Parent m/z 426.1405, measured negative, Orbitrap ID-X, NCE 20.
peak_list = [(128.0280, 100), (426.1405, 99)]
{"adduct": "[M-H]-", "formula": "C21H22FN5O2S", "precursor_ion": "C21H21FN5O2S-", "smiles": "CCc1nc2sc(C(c3ccco3)N3CCN(c4ccccc4F)CC3)c(O)n2n1"}
